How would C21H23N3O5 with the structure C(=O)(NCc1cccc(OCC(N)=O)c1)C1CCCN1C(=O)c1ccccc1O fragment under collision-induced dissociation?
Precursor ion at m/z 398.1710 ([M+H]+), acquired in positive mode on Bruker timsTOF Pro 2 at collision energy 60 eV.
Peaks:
HIGH (> 30 %)	70.066 [C4H8N+]; 121.029 [C7H5O2+]
MID (5–30 %)	93.034 [C6H5O+]; 107.050 [C7H7O+]; 164.071 [C9H10NO2+]
LOW (≤ 5 %)	65.040 [C5H5+]; 79.055 [C6H7+]; 124.046; 133.029 [C8H5O2+]; 181.069
